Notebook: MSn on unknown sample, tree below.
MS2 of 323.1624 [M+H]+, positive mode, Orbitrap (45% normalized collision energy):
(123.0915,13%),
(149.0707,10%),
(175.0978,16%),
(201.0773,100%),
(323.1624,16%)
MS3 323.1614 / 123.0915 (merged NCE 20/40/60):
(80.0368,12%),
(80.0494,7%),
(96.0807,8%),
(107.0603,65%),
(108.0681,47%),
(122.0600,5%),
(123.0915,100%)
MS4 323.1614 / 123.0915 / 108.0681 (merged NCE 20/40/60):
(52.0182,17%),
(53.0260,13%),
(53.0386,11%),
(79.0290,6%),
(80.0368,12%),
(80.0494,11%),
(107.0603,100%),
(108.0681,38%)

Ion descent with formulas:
C17H19N6O+, minus C10H8N4O gives C7H11N2+, minus CH3 gives C6H8N2+
Q: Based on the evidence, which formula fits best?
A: C17H18N6O
Q: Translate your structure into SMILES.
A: CC(C)c1ncncc1C(=O)Nc1cccc(-c2nncn2C)c1
